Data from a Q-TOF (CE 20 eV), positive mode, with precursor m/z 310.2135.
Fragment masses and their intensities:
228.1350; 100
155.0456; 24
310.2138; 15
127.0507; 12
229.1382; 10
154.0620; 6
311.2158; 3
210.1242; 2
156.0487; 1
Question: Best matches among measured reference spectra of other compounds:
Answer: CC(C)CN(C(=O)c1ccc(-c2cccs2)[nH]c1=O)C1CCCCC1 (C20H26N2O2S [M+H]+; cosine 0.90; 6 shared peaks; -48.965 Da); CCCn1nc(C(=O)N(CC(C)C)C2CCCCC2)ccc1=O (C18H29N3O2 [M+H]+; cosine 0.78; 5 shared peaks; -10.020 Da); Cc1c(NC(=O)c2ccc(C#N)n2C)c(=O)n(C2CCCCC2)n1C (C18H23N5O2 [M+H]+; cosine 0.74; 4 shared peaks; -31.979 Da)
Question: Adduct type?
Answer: [M+H]+
Question: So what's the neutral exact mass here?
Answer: 309.2052
Question: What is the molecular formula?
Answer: C16H27N3O3
Question: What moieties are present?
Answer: amide
Question: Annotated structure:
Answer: C(=O)(COCc1nc(C)no1)N(CC(C)C)C1CCCCC1
Question: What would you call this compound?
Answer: N-cyclohexyl-2-[(3-methyl-1,2,4-oxadiazol-5-yl)methoxy]-N-(2-methylpropyl)acetamide
